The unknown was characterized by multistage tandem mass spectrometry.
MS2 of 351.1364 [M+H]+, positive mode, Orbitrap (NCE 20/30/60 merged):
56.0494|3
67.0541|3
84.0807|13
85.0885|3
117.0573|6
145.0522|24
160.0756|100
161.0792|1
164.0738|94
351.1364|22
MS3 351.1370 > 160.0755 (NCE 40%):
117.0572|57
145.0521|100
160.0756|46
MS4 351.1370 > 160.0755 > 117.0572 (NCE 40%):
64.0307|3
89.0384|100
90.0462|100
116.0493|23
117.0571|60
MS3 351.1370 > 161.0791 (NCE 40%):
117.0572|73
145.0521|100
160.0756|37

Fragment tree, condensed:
C17H23N2O4S+ -(C7H13NO3S)-> C10H10NO+ -(C2H3O)-> C8H7N+
1. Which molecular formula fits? C17H22N2O4S
2. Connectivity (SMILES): COc1ccc2[nH]cc(CC(=O)N3CCC(CS(C)(=O)=O)C3)c2c1
